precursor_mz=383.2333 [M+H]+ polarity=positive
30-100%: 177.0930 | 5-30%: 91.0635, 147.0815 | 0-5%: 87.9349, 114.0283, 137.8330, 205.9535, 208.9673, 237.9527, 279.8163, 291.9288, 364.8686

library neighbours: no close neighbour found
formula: C23H30N2O3
rdbe: 10
groups: methoxy, secondary amine, tertiary amine, benzene ring, morpholine
smiles: COc1cc2c(cc1CNCc1ccc(CN3CCOCC3)cc1)OC(C)C2
name: [(5-methoxy-2-methyl-2,3-dihydro-1-benzofuran-6-yl)methyl]({4-[(morpholin-4-yl)methyl]phenyl}methyl)amine
instrument: Bruker timsTOF Pro 2
collision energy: stepped 20/40/60 eV
ccs: 209.5
